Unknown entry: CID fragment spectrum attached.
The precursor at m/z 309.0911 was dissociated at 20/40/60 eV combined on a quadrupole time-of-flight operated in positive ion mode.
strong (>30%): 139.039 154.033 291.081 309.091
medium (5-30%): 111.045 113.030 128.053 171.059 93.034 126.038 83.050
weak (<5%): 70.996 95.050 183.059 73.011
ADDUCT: [M+H]+
FORMULA: C14H16N2O4S
SMILES: CCc1nc(C)c(C(=O)NCc2cc(C)c(C(=O)O)o2)s1
